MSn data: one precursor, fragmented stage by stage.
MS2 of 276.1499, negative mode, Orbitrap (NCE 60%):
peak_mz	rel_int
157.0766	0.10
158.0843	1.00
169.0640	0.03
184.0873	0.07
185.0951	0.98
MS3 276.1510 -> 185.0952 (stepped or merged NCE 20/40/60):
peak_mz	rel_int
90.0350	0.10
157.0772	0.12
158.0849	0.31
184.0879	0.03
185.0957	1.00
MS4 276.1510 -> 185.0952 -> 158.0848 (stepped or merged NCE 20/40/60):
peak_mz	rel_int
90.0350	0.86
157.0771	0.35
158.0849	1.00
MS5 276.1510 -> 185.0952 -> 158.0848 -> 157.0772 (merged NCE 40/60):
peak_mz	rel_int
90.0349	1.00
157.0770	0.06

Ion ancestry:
C18H18N3- -(C7H7)-> C11H11N3- -(CHN)-> C10H10N2- -(H)-> C10H9N2-
Give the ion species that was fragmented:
[M-H]-
Neutral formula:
C18H19N3
Elucidated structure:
Cc1nc(-c2cccc(NCc3ccccc3)c2)[nH]c1C
